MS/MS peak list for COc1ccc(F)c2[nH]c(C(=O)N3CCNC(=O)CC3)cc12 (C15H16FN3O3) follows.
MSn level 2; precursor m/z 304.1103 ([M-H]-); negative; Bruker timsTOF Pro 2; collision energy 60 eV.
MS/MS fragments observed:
149.028 100
117.046 15
174.026 8
218.056 7
217.041 3
CCS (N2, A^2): 170.9
